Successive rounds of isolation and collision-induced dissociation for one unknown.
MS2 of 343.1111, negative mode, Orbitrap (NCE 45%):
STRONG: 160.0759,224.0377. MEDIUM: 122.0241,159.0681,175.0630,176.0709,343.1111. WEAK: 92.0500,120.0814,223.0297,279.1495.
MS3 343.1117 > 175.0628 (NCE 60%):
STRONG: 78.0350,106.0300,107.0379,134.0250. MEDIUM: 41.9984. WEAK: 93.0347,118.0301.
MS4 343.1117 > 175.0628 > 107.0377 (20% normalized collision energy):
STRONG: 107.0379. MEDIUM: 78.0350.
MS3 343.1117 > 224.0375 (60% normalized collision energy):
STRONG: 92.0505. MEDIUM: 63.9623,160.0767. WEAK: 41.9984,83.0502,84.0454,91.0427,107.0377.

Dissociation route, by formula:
C18H19N2O3S- -(C8H9N)-> C10H10NO3S-
- What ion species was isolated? [M-H]-
- What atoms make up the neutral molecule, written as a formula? C18H20N2O3S
- SMILES: Cc1cccc(C)c1NS(=O)(=O)c1ccc(NC(=O)C2CC2)cc1
